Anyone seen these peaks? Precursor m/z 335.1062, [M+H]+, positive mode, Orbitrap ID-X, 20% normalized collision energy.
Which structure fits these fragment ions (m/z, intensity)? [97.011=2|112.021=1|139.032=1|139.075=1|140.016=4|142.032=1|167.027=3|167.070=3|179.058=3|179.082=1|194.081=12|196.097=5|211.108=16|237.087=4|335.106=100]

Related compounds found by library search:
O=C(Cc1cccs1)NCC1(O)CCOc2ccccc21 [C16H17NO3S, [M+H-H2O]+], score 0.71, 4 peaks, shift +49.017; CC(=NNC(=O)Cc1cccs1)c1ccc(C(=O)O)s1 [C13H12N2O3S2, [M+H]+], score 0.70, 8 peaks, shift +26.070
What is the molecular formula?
C16H18N2O4S
Annotated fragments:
211.108 C10H15N2O3+; 196.097 C10H14NO3+; 194.081 C10H12NO3+
Connectivity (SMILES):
COc1cc(OC)c(OC)cc1C=NNC(=O)Cc1cccs1
